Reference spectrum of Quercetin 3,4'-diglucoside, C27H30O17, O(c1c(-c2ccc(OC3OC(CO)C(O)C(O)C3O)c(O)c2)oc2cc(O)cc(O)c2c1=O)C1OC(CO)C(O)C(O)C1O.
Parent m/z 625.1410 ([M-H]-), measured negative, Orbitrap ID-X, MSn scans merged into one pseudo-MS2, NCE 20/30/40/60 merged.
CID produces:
# m/z (Th) | Height | Ion
463.085 | 24 | C21H19O12-
301.033 | 100 | 
300.026 | 53 | C15H8O7-
299.018 | 6 | C15H7O7-
271.023 | 31 | C14H7O6-
255.029 | 15 | C14H7O5-
243.029 | 6 | 
178.998 | 17 | 
151.004 | 70 | C7H3O4-
149.024 | 3 | C8H5O3-
121.030 | 18 | C7H5O2-
107.014 | 18 | C6H3O2-
93.035 | 8 | C6H5O-
83.014 | 12 | C4H3O2-
65.003 | 22 | C4HO-
63.024 | 15 | C5H3-
